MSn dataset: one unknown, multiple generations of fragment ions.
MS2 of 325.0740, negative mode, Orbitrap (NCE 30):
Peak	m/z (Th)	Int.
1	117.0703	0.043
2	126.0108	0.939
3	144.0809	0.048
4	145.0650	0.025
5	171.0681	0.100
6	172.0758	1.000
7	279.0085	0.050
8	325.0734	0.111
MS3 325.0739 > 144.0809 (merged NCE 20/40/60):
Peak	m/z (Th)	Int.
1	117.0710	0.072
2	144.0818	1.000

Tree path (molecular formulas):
C18H14ClN2O2- -(C8H4ClNO2)-> C10H10N-
Adduct: [M-H]-
Formula: C18H15ClN2O2
Smiles: Cc1ccc(-c2cc(CC(=O)Nc3ccc(Cl)cc3)no2)cc1
